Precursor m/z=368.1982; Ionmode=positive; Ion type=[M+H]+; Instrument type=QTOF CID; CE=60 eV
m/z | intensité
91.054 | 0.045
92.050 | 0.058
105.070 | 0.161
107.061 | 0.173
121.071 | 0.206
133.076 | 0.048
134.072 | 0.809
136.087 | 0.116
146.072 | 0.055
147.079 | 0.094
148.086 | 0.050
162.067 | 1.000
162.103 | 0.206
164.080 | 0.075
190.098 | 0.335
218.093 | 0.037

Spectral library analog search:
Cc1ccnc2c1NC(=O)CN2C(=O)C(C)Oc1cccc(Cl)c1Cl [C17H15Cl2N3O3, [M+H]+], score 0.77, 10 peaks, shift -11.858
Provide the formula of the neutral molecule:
C21H25N3O3
Give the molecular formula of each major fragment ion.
190.098 C10H12N3O+, 162.103 C9H12N3+, 162.067 C8H8N3O+, 147.079 C10H11O+, 136.087 C7H10N3+, 134.072 C7H8N3+, 107.061 C6H7N2+, 105.070 C8H9+
Functional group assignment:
amide; lactam; benzene ring; pyridine
Report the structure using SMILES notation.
Cc1ccc(C(C)C)c(OC(C)C(=O)N2CC(=O)Nc3c(C)ccnc32)c1
